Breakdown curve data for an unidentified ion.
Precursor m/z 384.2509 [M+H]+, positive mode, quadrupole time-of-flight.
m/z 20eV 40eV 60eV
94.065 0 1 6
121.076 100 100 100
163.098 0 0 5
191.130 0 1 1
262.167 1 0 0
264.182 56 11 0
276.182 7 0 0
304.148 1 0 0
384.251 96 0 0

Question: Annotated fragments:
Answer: 264.182 C13H22N5O+; 121.076 C7H9N2+
Question: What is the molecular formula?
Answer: C20H29N7O
Question: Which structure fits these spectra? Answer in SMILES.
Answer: Cc1nc(C(=O)N(C)C)nc(N2CCC(NCc3cnc4n3CCC4)C2)c1C
